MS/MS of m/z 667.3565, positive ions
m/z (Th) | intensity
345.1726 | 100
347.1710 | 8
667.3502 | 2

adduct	[2M+Na]+
formula	C16H26N4OS
precursor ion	C32H52N8NaO2S2+
rdbe	6
instrument	Bruker timsTOF Pro 2
collision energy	20/40/60 eV combined
ccs	263.8
